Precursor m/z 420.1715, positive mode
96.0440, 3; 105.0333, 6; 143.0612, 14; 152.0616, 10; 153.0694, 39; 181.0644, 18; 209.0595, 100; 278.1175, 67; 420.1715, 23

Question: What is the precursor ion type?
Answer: [M+H]+
Question: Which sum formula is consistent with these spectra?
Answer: C24H22FN3O3
Question: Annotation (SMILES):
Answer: C1(Oc2ncnc(CC)c2F)CCN(C(=O)c2ccccc2C(=O)c2ccccc2)C1
Question: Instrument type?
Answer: Orbitrap ID-X
Question: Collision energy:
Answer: merged NCE 15/20/60
